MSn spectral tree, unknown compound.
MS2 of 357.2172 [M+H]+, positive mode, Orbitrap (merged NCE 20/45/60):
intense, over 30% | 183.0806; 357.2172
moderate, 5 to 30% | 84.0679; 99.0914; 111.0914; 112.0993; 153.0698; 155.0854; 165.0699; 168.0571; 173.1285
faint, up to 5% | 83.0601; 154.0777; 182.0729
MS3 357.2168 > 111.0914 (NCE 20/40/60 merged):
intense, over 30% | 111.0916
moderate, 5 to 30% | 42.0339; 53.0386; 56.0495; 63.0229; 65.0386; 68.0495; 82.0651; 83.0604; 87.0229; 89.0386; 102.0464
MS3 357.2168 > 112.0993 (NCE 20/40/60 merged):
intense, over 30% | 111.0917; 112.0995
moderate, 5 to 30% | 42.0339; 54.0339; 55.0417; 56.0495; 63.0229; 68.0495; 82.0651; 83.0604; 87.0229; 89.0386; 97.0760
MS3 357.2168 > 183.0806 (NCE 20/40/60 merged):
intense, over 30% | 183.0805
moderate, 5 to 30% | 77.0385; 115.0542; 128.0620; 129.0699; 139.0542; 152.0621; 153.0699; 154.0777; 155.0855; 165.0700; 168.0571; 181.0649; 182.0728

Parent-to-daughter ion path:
C21H29N2O3+ -(C15H18O3)-> C6H11N2+
C21H29N2O3+ -(C15H17O3)-> C6H12N2+
C21H29N2O3+ -(C8H18N2O2)-> C13H11O+
{"formula": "C21H28N2O3", "smiles": "OCCOCCN1CCN(Cc2cccc(Oc3ccccc3)c2)CC1"}
